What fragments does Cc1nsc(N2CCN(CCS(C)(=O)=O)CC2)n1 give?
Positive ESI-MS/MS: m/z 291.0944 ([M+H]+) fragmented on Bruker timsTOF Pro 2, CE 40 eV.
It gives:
142.0437;100 = C5H8N3S+
197.0859;69 = C8H13N4S+
82.0653;50 = C5H8N+
168.0594;44 = C7H10N3S+
127.0328;39 = C5H7N2S+
116.0279;31 = C3H6N3S+
101.0172;25 = C3H5N2S+
150.0589;25 = C5H12NO2S+
97.0762;17 = C5H9N2+
129.0356;13
80.0491;13 = C5H6N+
291.0947;12 = C10H19N4O2S2+
70.0658;12 = C4H8N+
100.0221;12 = C4H6NS+
96.0809;10 = C6H10N+
CCS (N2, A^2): 154.9
